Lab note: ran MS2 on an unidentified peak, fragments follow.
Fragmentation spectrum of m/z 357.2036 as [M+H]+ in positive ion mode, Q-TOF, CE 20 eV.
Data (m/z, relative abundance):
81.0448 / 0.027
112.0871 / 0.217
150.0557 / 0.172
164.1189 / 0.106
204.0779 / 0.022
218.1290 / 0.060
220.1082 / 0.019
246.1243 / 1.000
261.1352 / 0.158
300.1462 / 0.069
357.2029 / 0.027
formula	C18H24N6O2
smiles	Cc1c(C2C(C(=O)N(C)Cc3cc[nH]n3)CC(=O)N2C2CC2)cnn1C
